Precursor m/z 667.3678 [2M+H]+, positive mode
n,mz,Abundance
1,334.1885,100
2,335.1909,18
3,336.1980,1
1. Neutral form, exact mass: 333.1801
2. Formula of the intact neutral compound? C16H23N5O3
3. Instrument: Bruker timsTOF Pro 2
4. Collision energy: 20 eV
5. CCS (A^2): 268.6
